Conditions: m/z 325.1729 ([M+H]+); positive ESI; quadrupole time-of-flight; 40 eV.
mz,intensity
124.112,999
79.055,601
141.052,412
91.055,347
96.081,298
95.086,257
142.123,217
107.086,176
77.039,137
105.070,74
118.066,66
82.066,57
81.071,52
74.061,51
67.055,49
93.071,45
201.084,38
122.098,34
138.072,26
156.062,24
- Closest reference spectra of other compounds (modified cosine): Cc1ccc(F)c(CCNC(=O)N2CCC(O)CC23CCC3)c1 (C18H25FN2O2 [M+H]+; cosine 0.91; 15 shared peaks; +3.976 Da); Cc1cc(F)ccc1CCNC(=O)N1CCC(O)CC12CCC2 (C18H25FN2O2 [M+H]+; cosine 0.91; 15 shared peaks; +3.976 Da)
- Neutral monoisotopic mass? 324.1649
- Molecular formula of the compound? C17H22F2N2O2
- Which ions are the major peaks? 142.123 C8H16NO+, 141.052 C8H7F2+, 124.112 C8H14N+, 118.066 C8H8N+, 105.070 C8H9+, 96.081 C6H10N+, 95.086 C7H11+, 91.055 C7H7+
- SMILES: O=C(NC(c1ccccc1)C(F)F)N1CCC(O)CC12CCC2
